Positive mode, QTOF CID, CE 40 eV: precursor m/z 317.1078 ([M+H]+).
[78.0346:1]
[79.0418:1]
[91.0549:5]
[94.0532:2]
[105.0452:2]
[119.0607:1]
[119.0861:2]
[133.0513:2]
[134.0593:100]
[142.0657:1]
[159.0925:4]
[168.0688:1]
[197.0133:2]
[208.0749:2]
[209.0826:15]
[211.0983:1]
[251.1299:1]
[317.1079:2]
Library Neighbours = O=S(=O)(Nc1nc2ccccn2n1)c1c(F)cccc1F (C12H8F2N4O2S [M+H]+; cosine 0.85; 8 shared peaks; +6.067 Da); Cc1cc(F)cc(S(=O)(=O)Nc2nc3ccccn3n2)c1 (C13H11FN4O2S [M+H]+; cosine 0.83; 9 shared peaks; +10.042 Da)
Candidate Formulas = C13H23Cl2FO3 (-1.0 ppm), C11H19ClF2N2O4 (+1.2 ppm), C7H18ClFN8OS (+2.7 ppm), C15H16N4O2S (+3.6 ppm); 60 CHNOPSFCl formulas within 10 ppm
Formula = C15H16N4O2S
Fragments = 91.0549 C7H7+
Diagnostic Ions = 91.0549 = benzyl/tropylium
Groups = sulfonamide, benzene ring, pyridine
Smiles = CC(C)c1cccc(S(=O)(=O)Nc2nc3ccccn3n2)c1
